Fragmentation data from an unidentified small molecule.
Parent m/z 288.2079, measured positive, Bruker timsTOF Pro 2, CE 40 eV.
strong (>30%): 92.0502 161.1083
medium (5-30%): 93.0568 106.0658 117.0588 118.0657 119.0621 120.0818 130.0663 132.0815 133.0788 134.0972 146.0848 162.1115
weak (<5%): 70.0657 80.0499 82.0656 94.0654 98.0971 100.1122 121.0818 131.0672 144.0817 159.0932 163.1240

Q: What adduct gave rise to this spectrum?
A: [M+H]+
Q: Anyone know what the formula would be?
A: C17H25N3O
Q: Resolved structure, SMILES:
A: O=C(CN(Cc1ccccn1)C1CC1)N1CCCCCC1
